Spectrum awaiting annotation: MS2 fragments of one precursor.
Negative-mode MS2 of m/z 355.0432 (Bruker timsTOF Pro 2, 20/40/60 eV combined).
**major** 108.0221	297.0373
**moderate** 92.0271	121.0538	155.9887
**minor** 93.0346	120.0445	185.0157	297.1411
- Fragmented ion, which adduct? [M-H]-
- Formula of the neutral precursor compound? C14H16N2O5S2
- Resolved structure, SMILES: C(=O)(O)COc1ccc(S(=O)(=O)N(C)Cc2scnc2C)cc1
